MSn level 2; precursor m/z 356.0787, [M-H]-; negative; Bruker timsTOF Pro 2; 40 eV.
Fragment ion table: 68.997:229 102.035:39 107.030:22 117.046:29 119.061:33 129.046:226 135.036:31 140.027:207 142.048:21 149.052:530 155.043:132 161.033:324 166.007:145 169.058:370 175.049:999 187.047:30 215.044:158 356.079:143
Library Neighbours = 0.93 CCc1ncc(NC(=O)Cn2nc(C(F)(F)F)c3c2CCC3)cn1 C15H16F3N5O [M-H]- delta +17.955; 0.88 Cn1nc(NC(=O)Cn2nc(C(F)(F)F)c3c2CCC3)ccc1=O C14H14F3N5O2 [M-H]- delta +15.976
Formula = C16H15ClF3N3O
Fragments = 175.049 C7H6F3N2-; 169.058 C8H7F2N2-; 161.033 C6H4F3N2-; 149.052 C8H6FN2-; 68.997 CF3-
Smiles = Cc1ccc(Cl)cc1NC(=O)Cn1nc(C(F)(F)F)c2c1CCC2
